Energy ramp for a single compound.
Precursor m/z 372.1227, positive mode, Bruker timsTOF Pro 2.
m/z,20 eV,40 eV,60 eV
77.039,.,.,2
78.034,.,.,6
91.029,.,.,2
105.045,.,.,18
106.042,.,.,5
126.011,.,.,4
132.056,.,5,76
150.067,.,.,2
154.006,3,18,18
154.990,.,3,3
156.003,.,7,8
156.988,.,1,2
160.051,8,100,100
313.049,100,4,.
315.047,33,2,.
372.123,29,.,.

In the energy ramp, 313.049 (C15H10ClN4O2+) starts as the base peak and 160.051 (C8H6N3O+) ends as it.
Question: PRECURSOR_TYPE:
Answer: [M+H]+
Question: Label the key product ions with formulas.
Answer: 313.049 C15H10ClN4O2+, 160.051 C8H6N3O+, 154.006 C7H5ClNO+, 132.056 C7H6N3+
Question: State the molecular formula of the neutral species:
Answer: C18H18ClN5O2
Question: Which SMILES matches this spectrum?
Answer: c1nc2n[nH]c(C)c2cc1C(=O)Nc1ccc(C(=O)NCCC)c(Cl)c1
